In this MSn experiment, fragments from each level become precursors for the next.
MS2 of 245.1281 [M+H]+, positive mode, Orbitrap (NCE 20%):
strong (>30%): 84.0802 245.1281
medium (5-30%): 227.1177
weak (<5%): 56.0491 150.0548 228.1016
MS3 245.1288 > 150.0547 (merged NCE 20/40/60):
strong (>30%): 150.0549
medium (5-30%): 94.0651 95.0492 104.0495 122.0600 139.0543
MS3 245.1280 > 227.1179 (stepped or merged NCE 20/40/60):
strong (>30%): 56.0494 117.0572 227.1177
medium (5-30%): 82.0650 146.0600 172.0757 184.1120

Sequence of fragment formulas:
C14H17N2O2+ -(H2O)-> C14H15N2O+
1. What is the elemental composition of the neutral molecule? C14H16N2O2
2. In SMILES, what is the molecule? O=C(O)c1ccc2[nH]cc(C3CCNCC3)c2c1
3. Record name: 3-(piperidin-4-yl)-1H-indole-5-carboxylic acid
